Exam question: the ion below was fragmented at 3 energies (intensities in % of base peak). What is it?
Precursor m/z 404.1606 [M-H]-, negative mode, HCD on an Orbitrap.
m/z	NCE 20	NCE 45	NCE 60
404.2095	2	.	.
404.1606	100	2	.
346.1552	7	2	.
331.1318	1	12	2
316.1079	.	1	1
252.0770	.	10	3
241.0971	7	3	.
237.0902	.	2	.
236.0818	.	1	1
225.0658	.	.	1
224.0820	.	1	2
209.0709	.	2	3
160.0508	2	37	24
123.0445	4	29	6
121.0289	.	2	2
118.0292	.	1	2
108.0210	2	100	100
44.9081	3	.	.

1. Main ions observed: 123.0445 C7H7O2-
2. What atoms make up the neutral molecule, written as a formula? C23H23N3O4
3. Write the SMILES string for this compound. COc1ccc(OCC(=O)Nc2c(C#N)c(C)c(C)n2-c2ccc(OC)cc2)cc1
